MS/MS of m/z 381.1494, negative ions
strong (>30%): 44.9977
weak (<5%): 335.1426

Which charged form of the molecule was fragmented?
[M+HCOO]-
Calculate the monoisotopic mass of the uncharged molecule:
336.1508
Neutral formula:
C17H24N2O3S
Any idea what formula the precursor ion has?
C18H25N2O5S-
Q: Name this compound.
N-[(4-{2-azaspiro[3.5]nonane-2-sulfonyl}phenyl)methyl]acetamide
Suggested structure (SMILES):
S(=O)(=O)(c1ccc(CNC(C)=O)cc1)N1CC2(CCCCC2)C1
Which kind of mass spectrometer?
Orbitrap ID-X
Which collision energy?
20% (normalized)
